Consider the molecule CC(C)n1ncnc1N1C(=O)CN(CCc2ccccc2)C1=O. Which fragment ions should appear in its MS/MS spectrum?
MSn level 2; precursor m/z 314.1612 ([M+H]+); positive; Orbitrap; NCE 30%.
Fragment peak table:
134.0960:100[C9H12N+] 272.1144:63[C13H14N5O2+] 197.0918:23 105.0694:21[C8H9+] 111.0297:21[C3H3N4O+]
